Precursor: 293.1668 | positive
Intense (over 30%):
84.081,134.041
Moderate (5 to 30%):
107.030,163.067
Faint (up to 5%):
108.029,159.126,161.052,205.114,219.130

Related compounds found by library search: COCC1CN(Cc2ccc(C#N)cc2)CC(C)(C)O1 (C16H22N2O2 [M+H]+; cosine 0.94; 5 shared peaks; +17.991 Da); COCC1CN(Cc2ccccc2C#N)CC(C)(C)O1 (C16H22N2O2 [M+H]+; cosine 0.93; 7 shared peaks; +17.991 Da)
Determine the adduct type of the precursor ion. [M+H]+
Formulas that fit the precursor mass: C17H25O2P (+1.1 ppm), C13H22F2N2O3 (-1.1 ppm), C16H21FN2O2 (+2.8 ppm), C11H22ClFN6 (+5.7 ppm); 15 CHNOPSFCl formulas within 10 ppm
MolecularFormula: C16H21FN2O2
Output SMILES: COCC1CN(Cc2ccc(C#N)c(F)c2)CC(C)(C)O1
MS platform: Bruker timsTOF Pro 2
CE: 40 eV
CCS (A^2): 175.0
